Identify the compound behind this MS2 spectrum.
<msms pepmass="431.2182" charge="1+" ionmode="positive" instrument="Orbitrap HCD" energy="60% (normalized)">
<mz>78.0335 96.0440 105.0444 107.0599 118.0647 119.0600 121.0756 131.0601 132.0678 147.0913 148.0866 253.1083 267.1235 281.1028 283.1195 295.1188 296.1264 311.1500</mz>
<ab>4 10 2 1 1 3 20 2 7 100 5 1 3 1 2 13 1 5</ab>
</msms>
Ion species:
[M+H]+
MolecularFormula:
C24H26N6O2
Structure, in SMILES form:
COc1ccc(-c2cc3nc(C)cc(N4CCN(c5ccccn5)CC4)n3n2)cc1OC
